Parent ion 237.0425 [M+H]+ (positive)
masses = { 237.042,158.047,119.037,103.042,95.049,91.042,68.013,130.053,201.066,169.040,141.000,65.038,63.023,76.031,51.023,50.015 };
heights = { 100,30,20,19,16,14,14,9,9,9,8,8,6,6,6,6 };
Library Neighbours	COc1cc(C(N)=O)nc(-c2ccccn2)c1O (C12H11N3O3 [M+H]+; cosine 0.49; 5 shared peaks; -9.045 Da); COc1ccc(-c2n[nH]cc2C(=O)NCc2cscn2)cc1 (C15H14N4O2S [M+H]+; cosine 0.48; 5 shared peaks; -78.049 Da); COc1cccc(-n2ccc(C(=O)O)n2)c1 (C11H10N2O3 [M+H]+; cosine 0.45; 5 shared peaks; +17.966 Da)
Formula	C11H9ClN2O2
Smiles	COc1cc(Cl)nn(-c2ccccc2)c1=O
Instrument	Orbitrap ID-X, MSn scans merged into one pseudo-MS2
Collision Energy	stepped or merged NCE 20/40/45/60
